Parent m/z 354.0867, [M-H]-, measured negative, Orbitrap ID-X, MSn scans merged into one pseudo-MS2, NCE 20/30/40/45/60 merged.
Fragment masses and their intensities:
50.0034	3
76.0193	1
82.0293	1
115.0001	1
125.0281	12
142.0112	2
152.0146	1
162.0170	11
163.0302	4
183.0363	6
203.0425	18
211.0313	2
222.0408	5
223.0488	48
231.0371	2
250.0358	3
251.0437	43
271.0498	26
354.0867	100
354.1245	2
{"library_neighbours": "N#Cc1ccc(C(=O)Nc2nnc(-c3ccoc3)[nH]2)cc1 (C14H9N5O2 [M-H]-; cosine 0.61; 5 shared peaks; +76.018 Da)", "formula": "C16H13F4N3O2", "precursor_ion": "C16H12F4N3O2-", "fragments": "271.0498 C12H7F4N2O-, 251.0437 C12H6F3N2O-, 223.0488 C11H6F3N2-, 222.0408 C11H5F3N2-, 183.0363 C11H4FN2-, 162.0170 C6H3F3NO-, 125.0281 C6H4FNO-, 50.0034 C3N-", "rdbe": "10", "smiles": "NC1(C(=O)Nc2ccc(Oc3ccc(C(F)(F)F)cn3)c(F)c2)CC1"}
